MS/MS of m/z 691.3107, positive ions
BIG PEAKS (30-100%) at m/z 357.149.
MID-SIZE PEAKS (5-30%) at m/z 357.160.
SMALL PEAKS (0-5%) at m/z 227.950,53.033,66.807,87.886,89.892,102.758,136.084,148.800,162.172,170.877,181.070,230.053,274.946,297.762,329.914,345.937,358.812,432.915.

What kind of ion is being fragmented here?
[2M+Na]+
Candidate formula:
C14H21F3N4O2
Total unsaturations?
5
Any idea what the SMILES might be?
Cn1cc(CN2CCC(O)C2)c(C(=O)NC(C)(C)C(F)(F)F)n1
Instrument:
Bruker timsTOF Pro 2
CE:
40 eV
CCS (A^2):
237.2
